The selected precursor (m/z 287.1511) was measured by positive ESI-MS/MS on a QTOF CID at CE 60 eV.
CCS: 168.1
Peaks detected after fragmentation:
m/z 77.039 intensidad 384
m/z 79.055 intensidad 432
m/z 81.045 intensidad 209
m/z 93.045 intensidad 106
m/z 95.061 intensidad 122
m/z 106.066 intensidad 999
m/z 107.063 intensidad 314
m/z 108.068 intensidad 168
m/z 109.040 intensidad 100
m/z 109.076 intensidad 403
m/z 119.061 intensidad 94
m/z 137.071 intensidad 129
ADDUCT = [M+H]+
PRECURSOR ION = C15H19N4O2+
FORMULA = C15H18N4O2
SMILES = Cc1ccc(C(=O)NC2(c3ncc[nH]3)CCOC2)nc1C
